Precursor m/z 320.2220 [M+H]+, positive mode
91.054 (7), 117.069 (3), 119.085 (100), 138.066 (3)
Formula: C19H29NO3
Diagnostic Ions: 91.054 = benzyl/tropylium
Smiles: Cc1cc(C2OCCO2)c(C)cc1CNC1CCOC(C)(C)C1
Instrument: Orbitrap ID-X
Collision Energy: 60% (normalized)
